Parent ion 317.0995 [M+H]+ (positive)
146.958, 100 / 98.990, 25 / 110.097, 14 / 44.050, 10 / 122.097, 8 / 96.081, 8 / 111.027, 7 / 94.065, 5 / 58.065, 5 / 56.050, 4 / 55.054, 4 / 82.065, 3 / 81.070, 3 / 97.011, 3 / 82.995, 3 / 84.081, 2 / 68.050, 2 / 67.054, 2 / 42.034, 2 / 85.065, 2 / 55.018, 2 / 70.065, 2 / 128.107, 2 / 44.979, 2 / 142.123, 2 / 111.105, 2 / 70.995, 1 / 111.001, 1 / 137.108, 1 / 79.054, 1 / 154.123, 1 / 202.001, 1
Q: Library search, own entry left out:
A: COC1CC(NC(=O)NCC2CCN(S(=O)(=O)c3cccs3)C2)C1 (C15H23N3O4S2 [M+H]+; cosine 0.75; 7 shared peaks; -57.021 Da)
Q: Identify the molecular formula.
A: C13H20N2O3S2
Q: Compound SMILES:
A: COC1CCN(C2CN(S(=O)(=O)c3cccs3)C2)CC1
Q: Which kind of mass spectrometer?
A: Orbitrap ID-X
Q: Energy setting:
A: NCE 60%
